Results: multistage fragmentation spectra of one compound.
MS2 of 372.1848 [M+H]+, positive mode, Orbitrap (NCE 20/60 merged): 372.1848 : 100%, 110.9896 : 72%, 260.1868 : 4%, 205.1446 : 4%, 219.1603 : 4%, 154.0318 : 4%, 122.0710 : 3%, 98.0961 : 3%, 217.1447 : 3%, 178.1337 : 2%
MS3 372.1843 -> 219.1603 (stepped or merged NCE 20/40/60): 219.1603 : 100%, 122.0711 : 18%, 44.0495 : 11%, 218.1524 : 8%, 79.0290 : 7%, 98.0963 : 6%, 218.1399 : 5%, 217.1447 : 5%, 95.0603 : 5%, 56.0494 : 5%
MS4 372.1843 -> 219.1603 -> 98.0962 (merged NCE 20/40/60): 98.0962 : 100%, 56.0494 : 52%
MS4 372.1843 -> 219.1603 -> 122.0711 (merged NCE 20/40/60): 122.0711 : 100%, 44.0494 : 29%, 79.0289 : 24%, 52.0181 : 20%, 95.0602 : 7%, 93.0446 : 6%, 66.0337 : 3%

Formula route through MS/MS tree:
C19H26N5OS+ -(C7H7NOS)-> C12H19N4+ -(C6H7N3)-> C6H12N+
C19H26N5OS+ -(C7H7NOS)-> C12H19N4+ -(C6H11N)-> C6H8N3+
FORMULA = C19H25N5OS
SMILES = c1csc(C(=O)N2CCN(c3ccc(N4CCC(C)CC4)nn3)CC2)c1
